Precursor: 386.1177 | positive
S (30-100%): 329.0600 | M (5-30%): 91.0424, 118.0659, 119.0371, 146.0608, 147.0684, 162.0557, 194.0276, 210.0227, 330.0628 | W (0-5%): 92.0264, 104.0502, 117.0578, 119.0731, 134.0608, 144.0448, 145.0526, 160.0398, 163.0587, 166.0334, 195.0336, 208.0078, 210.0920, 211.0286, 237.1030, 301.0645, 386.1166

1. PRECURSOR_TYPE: [M+H]+
2. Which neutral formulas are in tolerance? C19H19N3O4S (+2.1 ppm), C14H26Cl2N3O3P (+4.0 ppm), C19H19F4NOS (-5.0 ppm), C11H21ClF5N5S (-5.7 ppm), C16H20F5NO2S (-8.0 ppm); 134 CHNOPSFCl formulas within 10 ppm
3. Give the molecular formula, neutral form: C19H19N3O4S
4. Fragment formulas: 329.0600 C16H13N2O4S+, 210.0227 C9H8NO3S+, 146.0608 C9H8NO+
5. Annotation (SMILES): c1(C(=O)NC2CC2)cccc(NS(=O)(=O)c2ccc3c(c2)CCC(=O)N3)c1
6. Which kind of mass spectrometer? Bruker timsTOF Pro 2
7. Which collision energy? stepped 20/40/60 eV
8. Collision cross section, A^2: 201.7
